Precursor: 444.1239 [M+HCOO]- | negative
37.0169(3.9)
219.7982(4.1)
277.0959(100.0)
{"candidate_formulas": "C20H21N3O4S (+1.1 ppm), C15H28Cl2N3O3P (+2.9 ppm), C17H31Cl2NOS2 (+8.2 ppm); 147 CHNOPSFCl formulas within 10 ppm", "formula": "C20H21N3O4S", "smiles": "CCS(=O)(=O)N1CC(CNC(=O)c2cc(-c3ccco3)nc3ccccc23)C1", "instrument": "Bruker timsTOF Pro 2", "collision_energy": "40 eV", "ccs": "280.1"}
